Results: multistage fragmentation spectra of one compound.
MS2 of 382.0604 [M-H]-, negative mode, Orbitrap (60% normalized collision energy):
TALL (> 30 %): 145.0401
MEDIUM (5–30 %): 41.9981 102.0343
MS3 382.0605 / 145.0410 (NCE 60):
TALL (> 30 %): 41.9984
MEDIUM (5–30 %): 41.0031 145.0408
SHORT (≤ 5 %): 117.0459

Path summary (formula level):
C19H13ClN3O4-, minus C11H8ClNO3 gives C8H5N2O-
1. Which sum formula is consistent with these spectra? C19H14ClN3O4
2. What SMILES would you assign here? O=C(OC1CCN(c2ccccc2Cl)C1=O)c1n[nH]c(=O)c2ccccc12
